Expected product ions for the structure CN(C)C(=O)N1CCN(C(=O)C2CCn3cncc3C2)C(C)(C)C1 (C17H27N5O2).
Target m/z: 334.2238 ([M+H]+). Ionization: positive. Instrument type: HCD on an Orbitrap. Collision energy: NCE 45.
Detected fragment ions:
72.0443, 100% <C3H6NO+>; 149.0710, 71% <C8H9N2O+>; 141.1023, 63% <C7H13N2O+>; 121.0761, 51% <C7H9N2+>; 98.0964, 23% <C6H12N+>; 192.1134, 18% <C10H14N3O+>; 334.2240, 13% <C17H28N5O2+>; 169.1338, 12% <C9H17N2O+>; 245.1764, 9% <C14H21N4+>; 148.0870, 9% <C8H10N3+>; 289.1663, 9% <C15H21N4O2+>; 186.1603, 6% <C9H20N3O+>; 143.1181, 4% <C7H15N2O+>; 94.0652, 4% <C6H8N+>; 104.0495, 3% <C7H6N+>; 220.1084, 3%
